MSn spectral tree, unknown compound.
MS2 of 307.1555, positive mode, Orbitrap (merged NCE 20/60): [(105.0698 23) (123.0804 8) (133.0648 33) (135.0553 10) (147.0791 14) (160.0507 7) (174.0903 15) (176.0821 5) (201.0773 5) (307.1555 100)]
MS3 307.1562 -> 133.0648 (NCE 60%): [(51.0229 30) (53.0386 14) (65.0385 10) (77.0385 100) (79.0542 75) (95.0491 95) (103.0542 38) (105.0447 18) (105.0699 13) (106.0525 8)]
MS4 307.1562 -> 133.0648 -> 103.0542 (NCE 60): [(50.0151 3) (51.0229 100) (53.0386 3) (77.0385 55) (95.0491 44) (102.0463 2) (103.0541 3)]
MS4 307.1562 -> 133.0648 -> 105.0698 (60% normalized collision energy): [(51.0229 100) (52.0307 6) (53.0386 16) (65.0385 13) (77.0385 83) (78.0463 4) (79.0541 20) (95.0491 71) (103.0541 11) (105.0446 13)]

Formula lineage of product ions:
C18H19N4O+ -(C9H10N4)-> C9H9O+ -(CH2O)-> C8H7+
C18H19N4O+ -(C9H10N4)-> C9H9O+ -(CO)-> C8H9+
Adduct: [M+H]+
Formula: C18H18N4O
Smiles: Cc1ccc(C)c(C(=O)Nc2ccc(-n3ccnc3C)nc2)c1
